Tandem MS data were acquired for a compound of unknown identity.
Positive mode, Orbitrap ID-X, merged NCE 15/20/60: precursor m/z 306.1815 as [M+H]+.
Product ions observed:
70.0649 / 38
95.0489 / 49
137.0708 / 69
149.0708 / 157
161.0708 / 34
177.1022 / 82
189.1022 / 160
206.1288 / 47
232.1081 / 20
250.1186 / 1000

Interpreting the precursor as [M+H]+ gives M = 306.1815 - 1.0073, i.e. 305.1742 Da.
The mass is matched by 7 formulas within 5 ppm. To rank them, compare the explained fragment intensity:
C16H23N3O3 +0.9 ppm, 100%
C9H23N9OS -1.3 ppm, 71%
C14H25F2N3S +1.6 ppm, 63%
C10H24N7O2P +4.3 ppm, 23%
C11H24ClN7O +3.7 ppm, 6%
The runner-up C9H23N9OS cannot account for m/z 189.1022, which C16H23N3O3 explains as C11H13N2O+.
C16H23N3O3 is favoured by the fragmentation data (+0.9 ppm; RDBE 7).
Top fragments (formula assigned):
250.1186 C12H16N3O3+, loss of butene (C4H8)
189.1022 C11H13N2O+, loss of C5H11NO2
177.1022 C10H13N2O+, loss of C6H11NO2
149.0708 C8H9N2O+, loss of C8H15NO2
137.0708 C7H9N2O+, loss of C9H15NO2
Fragment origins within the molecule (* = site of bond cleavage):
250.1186 *OC(=O)N1CC(Cn2nc3c(cc2=O)CCC3)C1
189.1022 *CC(C*)Cn1nc2c(cc1=O)CCC2
149.0708 *Cn1nc2c(cc1=O)CCC2
137.0708 *n1nc2c(cc1=O)CCC2
Confirmed: CC(C)(C)OC(=O)N1CC(Cn2nc3c(cc2=O)CCC3)C1 (C16H23N3O3).
